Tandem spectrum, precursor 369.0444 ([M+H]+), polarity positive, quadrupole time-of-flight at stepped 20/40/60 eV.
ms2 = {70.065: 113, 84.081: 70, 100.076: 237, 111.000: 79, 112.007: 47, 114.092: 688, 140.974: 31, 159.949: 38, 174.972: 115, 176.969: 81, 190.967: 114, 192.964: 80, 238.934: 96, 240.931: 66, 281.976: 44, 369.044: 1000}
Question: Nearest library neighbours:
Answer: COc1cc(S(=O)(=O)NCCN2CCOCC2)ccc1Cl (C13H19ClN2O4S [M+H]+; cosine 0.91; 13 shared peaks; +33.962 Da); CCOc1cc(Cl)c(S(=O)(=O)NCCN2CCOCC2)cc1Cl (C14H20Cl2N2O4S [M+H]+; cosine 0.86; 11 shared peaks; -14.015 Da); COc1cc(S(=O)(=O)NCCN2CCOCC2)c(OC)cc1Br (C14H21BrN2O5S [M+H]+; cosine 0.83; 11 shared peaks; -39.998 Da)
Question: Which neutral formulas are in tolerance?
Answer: C13H18Cl2N2O4S (+1.9 ppm), C12H12N6O4S2 (+2.7 ppm), C11H9ClN8O5 (-3.6 ppm), C15H14FN2O4PS (-6.7 ppm); 181 CHNOPSFCl formulas within 10 ppm
Question: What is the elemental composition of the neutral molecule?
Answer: C13H18Cl2N2O4S
Question: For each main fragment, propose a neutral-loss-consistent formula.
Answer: 238.934 C7H5Cl2O3S+; 174.972 C7H5Cl2O+; 114.092 C6H12NO+; 100.076 C5H10NO+; 70.065 C4H8N+
Question: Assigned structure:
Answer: COc1cc(Cl)c(S(=O)(=O)NCCN2CCOCC2)cc1Cl
